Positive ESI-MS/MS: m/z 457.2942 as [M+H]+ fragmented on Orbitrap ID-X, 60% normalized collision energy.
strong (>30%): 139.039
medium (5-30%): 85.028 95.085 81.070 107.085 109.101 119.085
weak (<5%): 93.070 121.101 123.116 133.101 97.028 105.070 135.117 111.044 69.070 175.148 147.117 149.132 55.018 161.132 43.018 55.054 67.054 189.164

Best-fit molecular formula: C28H40O5. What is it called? Chevalone C. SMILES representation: CC(=O)OC1CCC2(C)C(CCC3(C)C4Cc5c(oc(C)cc5=O)OC4(C)CCC32)C1(C)C. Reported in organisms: Aspergillus chevalieri.
